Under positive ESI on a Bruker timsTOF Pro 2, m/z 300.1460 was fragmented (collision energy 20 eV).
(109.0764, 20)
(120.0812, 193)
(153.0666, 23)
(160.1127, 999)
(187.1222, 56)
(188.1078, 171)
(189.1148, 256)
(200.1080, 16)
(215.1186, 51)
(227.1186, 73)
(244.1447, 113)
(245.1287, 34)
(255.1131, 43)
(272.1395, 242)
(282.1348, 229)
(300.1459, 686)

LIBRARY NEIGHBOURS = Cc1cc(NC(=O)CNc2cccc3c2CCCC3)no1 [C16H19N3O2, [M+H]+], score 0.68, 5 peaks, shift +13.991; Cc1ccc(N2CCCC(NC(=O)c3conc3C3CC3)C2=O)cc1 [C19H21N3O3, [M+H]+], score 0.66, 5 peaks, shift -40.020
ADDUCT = [M+H]+
FORMULA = C15H17N5O2
FRAGMENTS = 282.1348 C15H16N5O+, 215.1186 C13H15N2O+, 188.1078 C12H14NO+, 187.1222 C12H15N2+, 160.1127 C11H14N+, 120.0812 C8H10N+
RDBE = 10
SMILES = Cc1ccc(N2CCCC(NC(=O)c3c[nH]nn3)C2=O)cc1
